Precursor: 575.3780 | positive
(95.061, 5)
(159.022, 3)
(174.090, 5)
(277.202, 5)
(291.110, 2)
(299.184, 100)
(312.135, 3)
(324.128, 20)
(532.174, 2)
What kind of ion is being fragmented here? [2M+Na]+. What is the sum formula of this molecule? C15H24N4O. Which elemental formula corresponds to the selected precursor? C30H48N8NaO2+. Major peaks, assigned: 299.184 C15H24N4NaO+, 95.061 C5H7N2+. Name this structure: 3-[cyclobutyl(cyclopropyl)methyl]-1-methyl-1-[(1-methyl-1H-pyrazol-3-yl)methyl]urea. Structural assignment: CN(Cc1ccn(C)n1)C(=O)NC(C1CCC1)C1CC1. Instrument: Bruker timsTOF Pro 2. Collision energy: 20/40/60 eV combined. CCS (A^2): 231.0.
